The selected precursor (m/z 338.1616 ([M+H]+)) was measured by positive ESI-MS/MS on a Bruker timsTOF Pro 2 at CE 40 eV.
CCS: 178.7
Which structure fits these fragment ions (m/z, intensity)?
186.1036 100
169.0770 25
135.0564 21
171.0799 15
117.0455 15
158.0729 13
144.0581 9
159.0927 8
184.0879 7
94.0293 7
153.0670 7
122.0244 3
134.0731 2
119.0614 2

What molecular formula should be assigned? C18H19N5O2
Double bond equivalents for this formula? 12
Tentative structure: CNC(=O)c1cc(OC2CCN(c3nccc(C)c3C#N)C2)ccn1
State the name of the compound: 4-{[1-(3-cyano-4-methylpyridin-2-yl)pyrrolidin-3-yl]oxy}-N-methylpyridine-2-carboxamide
